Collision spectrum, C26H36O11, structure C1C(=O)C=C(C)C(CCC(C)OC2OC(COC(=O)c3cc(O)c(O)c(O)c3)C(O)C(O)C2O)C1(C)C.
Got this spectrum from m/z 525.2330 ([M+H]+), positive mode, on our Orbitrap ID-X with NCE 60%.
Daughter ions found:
67.0540 (7, C5H7+), 69.0333 (7, C4H5O+), 81.0333 (8, C5H5O+), 81.0697 (10, C6H9+), 95.0854 (15, C7H11+), 107.0854 (12, C8H11+), 109.1011 (49, C8H13+), 119.0856 (8, C9H11+), 133.1013 (9, C10H13+), 135.1169 (28, C10H15+), 137.0963 (8, C9H13O+), 153.0184 (100, C7H5O4+)
